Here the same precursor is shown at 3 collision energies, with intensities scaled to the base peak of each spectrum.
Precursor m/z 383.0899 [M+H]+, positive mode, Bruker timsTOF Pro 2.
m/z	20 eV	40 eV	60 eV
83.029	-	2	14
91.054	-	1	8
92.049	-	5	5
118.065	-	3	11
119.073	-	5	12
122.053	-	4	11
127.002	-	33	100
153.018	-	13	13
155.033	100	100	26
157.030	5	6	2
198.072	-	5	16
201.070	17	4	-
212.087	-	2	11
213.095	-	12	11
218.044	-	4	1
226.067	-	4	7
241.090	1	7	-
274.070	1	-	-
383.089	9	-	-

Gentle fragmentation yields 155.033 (C8H8FS+) as the main ion, while stronger fragmentation makes 127.002 (C6H4FS+) the main ion.
1. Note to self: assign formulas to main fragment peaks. 155.033 C8H8FS+, 153.018 C8H6FS+, 127.002 C6H4FS+, 119.073 C8H9N+, 118.065 C8H8N+
2. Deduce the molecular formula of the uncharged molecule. C17H19FN2O3S2
3. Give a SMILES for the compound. CC(Sc1ccccc1F)C(=O)Nc1cccc(S(=O)(=O)N(C)C)c1
